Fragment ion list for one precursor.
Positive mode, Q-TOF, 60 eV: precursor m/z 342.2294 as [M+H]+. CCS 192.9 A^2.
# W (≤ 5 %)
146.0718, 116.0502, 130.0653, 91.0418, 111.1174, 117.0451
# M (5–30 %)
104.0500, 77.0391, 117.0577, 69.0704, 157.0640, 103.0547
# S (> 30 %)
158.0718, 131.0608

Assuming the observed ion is [M+H]+, M is 342.2294 - 1.0073 = 341.2221 Da.
The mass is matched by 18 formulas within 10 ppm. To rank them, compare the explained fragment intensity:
C19H27N5O +1.7 ppm, 100%
C16H28FN5O2 -1.7 ppm, 24%
C17H32N3O2P -3.2 ppm, 24%
Going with C19H27N5O here - most fragments fit it, +1.7 ppm off, RDBE 9.
Here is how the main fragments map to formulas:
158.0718 C9H8N3+, loss of C10H20N2O
146.0718 C8H8N3+, loss of C11H20N2O
77.0391 C6H5+, loss of C13H23N5O; phenyl
69.0704 C5H9+, loss of C14H19N5O
Cleaved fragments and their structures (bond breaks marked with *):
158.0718 *Cc1ncnn1-c1ccccc1
146.0718 *c1ncnn1-c1ccccc1
77.0391 *c1ccccc1
The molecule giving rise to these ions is CN(C(=O)NCc1ncnn1-c1ccccc1)C1CCC(C)(C)CC1 (C19H27N5O).
